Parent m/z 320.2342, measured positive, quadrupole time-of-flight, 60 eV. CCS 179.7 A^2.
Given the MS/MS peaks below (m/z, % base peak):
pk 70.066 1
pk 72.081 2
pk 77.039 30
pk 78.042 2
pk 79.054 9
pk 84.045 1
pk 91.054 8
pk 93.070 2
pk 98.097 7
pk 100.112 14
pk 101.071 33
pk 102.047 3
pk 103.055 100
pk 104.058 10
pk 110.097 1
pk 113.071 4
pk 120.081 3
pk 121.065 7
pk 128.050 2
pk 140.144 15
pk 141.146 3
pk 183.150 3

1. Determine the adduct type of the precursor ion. [M+H]+
2. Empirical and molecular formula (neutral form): C18H29N3O2
3. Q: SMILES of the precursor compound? CC1CCN(C(C)CNC(=O)NC(CO)c2ccccc2)CC1
